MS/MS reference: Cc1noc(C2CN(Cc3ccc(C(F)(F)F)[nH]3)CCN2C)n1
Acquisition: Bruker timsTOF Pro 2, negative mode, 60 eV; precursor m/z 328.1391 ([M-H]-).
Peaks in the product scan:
| n | Ion m/z | Int. | Ion |
| ---: | ---: | ---: | ---: |
| 1 | 147.030 | 1000 |  |
| 2 | 110.037 | 289 | C4H4N3O- |
| 3 | 163.048 | 215 | C6H6F3N2- |
| 4 | 134.024 | 164 | C5H3F3N- |
| 5 | 149.052 | 114 | C8H6FN2- |
| 6 | 199.010 | 101 |  |
| 7 | 162.037 | 95 |  |
| 8 | 140.034 | 81 |  |
| 9 | 141.047 | 62 |  |
CCS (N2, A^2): 176.8
